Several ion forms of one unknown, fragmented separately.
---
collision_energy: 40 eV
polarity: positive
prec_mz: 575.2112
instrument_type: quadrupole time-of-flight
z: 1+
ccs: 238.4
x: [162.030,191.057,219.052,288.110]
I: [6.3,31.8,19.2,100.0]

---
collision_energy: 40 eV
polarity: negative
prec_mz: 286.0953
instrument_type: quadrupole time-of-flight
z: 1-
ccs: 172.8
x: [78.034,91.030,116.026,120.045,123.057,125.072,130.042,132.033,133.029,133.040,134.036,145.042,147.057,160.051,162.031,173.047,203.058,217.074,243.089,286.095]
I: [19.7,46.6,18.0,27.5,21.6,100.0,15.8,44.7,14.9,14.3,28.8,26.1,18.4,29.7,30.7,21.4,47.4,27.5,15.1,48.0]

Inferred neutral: 287.1020 from 575.2112 as [2M+H]+, 287.1026 from 286.0953 as [M-H]-
1. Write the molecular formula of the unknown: C13H13N5O3
2. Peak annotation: from the [M-H]- precursor, 203.058 C9H7N4O2-, 162.031 C7H4N3O2-, 134.036 C6H4N3O-, 125.072 C6H9N2O-, 91.030 C5H3N2-
3. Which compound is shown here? 3-cyclopropyl-1-{3-oxo-2H,3H-[1,2,4]triazolo[4,3-a]pyridine-6-carbonyl}imidazolidin-4-one
4. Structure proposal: O=C(c1ccc2n[nH]c(=O)n2c1)N1CC(=O)N(C2CC2)C1
